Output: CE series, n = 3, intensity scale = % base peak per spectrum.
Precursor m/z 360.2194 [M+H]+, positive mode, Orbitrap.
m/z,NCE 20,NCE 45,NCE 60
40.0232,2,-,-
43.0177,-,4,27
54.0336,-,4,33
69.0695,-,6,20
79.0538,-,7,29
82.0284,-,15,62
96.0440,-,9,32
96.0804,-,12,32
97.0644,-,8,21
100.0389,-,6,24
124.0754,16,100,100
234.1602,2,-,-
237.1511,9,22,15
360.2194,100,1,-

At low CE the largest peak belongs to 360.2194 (C19H27FN5O+); by high CE, 124.0754 (C7H10NO+) is largest.
1. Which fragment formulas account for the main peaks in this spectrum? 237.1511 C12H18FN4+; 124.0754 C7H10NO+; 96.0804 C6H10N+; 96.0440 C5H6NO+; 82.0284 C4H4NO+; 79.0538 C6H7+; 69.0695 C5H9+; 54.0336 C3H4N+
2. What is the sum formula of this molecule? C19H26FN5O
3. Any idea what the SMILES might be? CCc1ncnc(N2CC3CN(Cc4ncoc4C(C)C)CC3C2)c1F
